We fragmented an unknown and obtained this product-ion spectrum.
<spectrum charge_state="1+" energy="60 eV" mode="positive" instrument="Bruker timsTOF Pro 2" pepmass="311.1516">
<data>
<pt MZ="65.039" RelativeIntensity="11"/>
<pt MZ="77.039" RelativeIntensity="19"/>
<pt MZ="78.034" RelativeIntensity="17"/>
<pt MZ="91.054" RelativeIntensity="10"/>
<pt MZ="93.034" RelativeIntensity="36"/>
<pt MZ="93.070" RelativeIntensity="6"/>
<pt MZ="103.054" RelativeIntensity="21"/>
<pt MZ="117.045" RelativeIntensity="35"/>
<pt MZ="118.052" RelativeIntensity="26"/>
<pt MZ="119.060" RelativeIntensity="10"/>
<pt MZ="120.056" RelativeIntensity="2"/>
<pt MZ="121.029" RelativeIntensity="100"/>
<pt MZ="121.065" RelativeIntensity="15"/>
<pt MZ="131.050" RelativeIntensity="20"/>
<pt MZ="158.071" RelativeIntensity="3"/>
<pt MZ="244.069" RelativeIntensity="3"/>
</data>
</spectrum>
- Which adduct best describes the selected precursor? [M+H]+
- Motif-indicating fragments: 77.039 = phenyl
- Anyone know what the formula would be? C17H18N4O2
- What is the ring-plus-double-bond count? 11
- Contained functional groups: amide, benzene ring, pyridine
- Structure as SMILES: CCOc1ccccc1C(=O)N(C)Cc1nnc2ccccn12
